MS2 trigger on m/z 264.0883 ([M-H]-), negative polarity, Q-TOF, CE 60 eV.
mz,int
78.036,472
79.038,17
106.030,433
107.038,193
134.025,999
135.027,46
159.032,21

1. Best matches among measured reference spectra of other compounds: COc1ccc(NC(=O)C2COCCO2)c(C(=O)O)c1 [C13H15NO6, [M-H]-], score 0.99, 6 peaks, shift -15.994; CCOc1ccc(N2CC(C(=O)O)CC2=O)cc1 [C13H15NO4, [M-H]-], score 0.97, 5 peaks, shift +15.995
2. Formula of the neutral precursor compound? C13H15NO5
3. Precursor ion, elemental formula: C13H14NO5-
4. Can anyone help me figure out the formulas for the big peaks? 134.025 C7H4NO2-; 107.038 C6H5NO-; 106.030 C6H4NO-; 78.036 C5H4N-
5. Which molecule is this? 5-methoxy-2-[(2S)-oxolane-2-amido]benzoic acid
6. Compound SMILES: COc1ccc(NC(=O)C2CCCO2)c(C(=O)O)c1
